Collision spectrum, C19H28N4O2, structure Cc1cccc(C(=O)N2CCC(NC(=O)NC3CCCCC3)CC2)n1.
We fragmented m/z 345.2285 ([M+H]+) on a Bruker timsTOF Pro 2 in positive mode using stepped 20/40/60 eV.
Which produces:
246.1247 -- 100; 92.0502 -- 57; 220.1451 -- 38; 120.0448 -- 17; 203.1184 -- 12; 345.2291 -- 12; 137.0714 -- 12; 84.0814 -- 10; 149.0715 -- 3; 100.1127 -- 3; 110.0606 -- 2
CCS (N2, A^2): 185.2
